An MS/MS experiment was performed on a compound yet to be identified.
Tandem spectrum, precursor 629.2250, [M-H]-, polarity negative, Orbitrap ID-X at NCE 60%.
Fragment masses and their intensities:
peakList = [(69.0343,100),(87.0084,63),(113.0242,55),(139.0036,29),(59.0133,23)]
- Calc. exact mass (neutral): 630.2312
- Best-matching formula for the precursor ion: C32H37O13-
- Peak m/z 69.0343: C4H5O-
- Any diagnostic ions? 113.0242 = hexuronic-acid or hexose ring fragment; 59.0133 = acetate or sugar cross-ring ion
- Predicted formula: C32H38O13
- Can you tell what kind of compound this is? Terpene glycosides
- NPClassifier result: Terpenoids; Monoterpenoids; Secoiridoid monoterpenoids
- Translate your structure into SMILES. CC=C1C(OC2OC(CO)C(O)C(O)C2O)OC=C(C(=O)OCCc2ccc(O)cc2)C1CC(=O)OCCc1ccc(O)cc1
